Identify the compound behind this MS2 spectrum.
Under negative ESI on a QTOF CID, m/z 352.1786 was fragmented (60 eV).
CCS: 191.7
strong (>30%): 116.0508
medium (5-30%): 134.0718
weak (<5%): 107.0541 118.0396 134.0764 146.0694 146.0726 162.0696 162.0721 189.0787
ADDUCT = [M-H]-
FORMULA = C19H23N5O2
SMILES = CCn1c(C(=O)NCC2CC(c3nnc[nH]3)CC2O)cc2ccccc21
